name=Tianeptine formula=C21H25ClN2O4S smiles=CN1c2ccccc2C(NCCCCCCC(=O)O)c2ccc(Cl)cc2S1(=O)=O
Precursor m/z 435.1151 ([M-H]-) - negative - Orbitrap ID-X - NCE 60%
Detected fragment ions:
dominant [>30%]: 63.962 71.013 89.024 124.076 131.061 142.087 226.042
intermediate [5-30%]: 59.013 64.970 95.050 96.082 97.065 106.066 111.000 116.050 140.071 144.103 169.964 174.962
